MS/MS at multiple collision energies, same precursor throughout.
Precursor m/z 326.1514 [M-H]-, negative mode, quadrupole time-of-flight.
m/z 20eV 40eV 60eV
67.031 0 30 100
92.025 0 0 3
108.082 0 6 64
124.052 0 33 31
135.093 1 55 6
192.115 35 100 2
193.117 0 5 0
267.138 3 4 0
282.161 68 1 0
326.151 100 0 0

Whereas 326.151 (C18H20N3O3-) is the most intense fragment under gentle conditions, 67.031 (C3H3N2-) prevails under harsh ones.
fragments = 282.161 C17H20N3O-, 192.115 C10H14N3O-, 135.093 C8H11N2-, 124.052 C5H6N3O-, 108.082 C7H10N-, 67.031 C3H3N2-
formula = C18H21N3O3
smiles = CN(Cc1ccc(C(=O)O)cc1)C(=O)c1ccnn1C1CCCC1
